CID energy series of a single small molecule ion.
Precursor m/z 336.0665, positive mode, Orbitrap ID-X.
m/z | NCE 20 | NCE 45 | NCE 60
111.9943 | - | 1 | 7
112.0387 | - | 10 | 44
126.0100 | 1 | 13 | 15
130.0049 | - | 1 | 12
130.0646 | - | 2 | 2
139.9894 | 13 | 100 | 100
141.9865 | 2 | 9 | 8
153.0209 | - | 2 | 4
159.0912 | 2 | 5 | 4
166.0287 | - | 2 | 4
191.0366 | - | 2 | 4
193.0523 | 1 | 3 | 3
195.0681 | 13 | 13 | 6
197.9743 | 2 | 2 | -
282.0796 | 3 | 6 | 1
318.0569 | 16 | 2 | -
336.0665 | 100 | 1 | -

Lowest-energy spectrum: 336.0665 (C16H16Cl2N3O+) on top. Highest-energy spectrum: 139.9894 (C6H3ClNO+) on top.
ADDUCT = [M+H]+
FRAGMENTS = 318.0569 C16H14Cl2N3+, 195.0681 C10H12ClN2+, 139.9894 C6H3ClNO+, 126.0100 C6H5ClN+
FORMULA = C16H15Cl2N3O
SMILES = O=C(Nc1cccc(Cl)c1N1CCCC1)c1cccnc1Cl
